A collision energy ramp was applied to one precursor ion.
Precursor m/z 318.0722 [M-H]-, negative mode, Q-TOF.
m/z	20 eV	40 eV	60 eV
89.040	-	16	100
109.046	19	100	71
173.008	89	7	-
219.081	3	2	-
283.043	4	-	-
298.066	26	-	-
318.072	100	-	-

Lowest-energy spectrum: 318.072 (C15H13FN3O2S-) on top. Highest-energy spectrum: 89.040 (C7H5-) on top.
Annotate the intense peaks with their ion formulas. 298.066 C15H12N3O2S-, 173.008 C7H6FO2S-, 109.046 C7H6F-, 89.040 C7H5-
Which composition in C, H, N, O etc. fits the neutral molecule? C15H14FN3O2S
What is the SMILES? CNc1ccc(C#N)cc1NS(=O)(=O)c1ccc(C)cc1F
